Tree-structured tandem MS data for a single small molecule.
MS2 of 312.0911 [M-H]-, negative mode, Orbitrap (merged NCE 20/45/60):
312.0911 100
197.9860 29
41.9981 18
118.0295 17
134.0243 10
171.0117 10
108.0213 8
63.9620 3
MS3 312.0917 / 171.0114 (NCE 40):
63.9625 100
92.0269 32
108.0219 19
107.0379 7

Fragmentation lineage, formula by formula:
C14H18NO5S-, minus C7H11NO2 gives C7H7O3S-
Question: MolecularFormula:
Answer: C14H19NO5S
Question: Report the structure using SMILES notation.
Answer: COc1ccc(S(=O)(=O)NC(=O)C(C)OCC2CC2)cc1
